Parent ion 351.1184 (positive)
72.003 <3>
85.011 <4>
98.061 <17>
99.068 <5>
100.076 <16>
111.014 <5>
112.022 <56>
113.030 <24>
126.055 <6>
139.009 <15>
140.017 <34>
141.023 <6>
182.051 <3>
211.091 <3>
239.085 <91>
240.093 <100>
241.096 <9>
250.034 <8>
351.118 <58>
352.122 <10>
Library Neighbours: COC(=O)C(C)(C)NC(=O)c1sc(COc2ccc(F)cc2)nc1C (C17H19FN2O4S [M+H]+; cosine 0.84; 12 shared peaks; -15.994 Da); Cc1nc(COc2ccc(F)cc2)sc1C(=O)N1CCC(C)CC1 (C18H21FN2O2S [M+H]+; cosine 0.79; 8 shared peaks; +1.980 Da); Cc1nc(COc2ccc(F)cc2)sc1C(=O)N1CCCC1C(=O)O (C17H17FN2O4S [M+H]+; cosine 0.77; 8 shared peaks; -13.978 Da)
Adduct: [M+H]+
Candidate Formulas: C17H19FN2O3S (+3.1 ppm), C14H24Cl2N4S (+3.6 ppm), C18H12F2N6 (+5.6 ppm); 104 CHNOPSFCl formulas within 10 ppm
Formula: C17H19FN2O3S
Fragments: 250.034 C12H9FNO2S+, 239.085 C11H15N2O2S+, 140.017 C6H6NOS+, 139.009 C6H5NOS+, 113.030 C5H7NS+, 112.022 C5H6NS+, 100.076 C5H10NO+, 98.061 C5H8NO+
Smiles: Cc1nc(COc2ccc(F)cc2)sc1C(=O)N1CCOC(C)C1
Instrument: Bruker timsTOF Pro 2
Collision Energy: 20/40/60 eV combined
